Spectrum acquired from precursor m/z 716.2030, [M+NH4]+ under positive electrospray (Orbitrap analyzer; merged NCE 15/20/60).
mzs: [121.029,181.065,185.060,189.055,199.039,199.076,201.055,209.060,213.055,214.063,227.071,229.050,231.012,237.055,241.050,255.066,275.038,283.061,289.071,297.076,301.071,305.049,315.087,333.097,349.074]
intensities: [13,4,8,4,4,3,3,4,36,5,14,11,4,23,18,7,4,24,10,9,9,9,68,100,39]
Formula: C34H34O14S
Output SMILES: COC(=O)CC1CC2(SC34CC(CC(=O)OC)OC(C)C3(O)C(=O)c3c(O)cccc3C4=O)C(=O)c3cccc(O)c3C(=O)C2(O)C(C)O1
Compound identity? (-)-BE-52440A
